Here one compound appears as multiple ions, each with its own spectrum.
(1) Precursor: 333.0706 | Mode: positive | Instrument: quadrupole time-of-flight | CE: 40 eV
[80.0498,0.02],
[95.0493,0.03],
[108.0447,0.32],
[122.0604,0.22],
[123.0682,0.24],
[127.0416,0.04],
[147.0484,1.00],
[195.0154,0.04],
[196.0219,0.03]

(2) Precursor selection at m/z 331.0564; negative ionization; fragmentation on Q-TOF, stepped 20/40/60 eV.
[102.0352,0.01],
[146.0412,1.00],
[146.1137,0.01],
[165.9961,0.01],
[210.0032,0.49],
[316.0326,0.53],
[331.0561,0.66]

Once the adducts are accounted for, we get 332.0633 from 333.0706 as [M+H]+; 332.0637 from 331.0564 as [M-H]-.
formula: C16H13FN2O3S
fragments: from the [M-H]- precursor, 316.0326 C15H9FN2O3S-; 210.0032 C9H5FNO2S-; 146.0412 C9H5FN-
name: 8-fluoro-N-(4-methoxyphenyl)quinoline-5-sulfonamide
smiles: COc1ccc(NS(=O)(=O)c2ccc(F)c3ncccc23)cc1
